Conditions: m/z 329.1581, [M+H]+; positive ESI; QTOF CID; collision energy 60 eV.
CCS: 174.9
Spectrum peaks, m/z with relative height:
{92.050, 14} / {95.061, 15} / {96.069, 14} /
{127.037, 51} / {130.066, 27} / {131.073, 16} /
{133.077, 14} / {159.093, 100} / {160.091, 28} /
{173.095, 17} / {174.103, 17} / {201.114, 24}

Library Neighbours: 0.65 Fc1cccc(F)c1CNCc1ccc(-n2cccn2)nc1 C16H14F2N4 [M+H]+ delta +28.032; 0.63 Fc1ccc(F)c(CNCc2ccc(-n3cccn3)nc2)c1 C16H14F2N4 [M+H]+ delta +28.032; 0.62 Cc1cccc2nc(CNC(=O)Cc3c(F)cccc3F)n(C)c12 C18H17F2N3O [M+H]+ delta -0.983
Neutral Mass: 328.1500
Formula: C18H18F2N4
Rdbe: 11
Groups: secondary amine; benzene ring; pyridine; pyrazole; aryl fluoride
Smiles: Cc1cc(C)n(-c2ccc(CNCc3cc(F)ccc3F)cn2)n1
